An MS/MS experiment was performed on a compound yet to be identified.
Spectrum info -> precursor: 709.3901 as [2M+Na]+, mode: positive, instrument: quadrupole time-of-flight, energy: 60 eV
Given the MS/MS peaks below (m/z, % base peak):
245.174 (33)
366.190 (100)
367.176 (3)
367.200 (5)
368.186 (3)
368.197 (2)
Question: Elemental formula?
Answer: C18H25N5O2
Question: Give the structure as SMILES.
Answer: CC(C)n1ccnc1CN1CCCN(C(=O)c2cccnc2O)CC1
Question: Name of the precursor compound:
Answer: 3-(4-{[1-(propan-2-yl)-1H-imidazol-2-yl]methyl}-1,4-diazepane-1-carbonyl)pyridin-2-ol
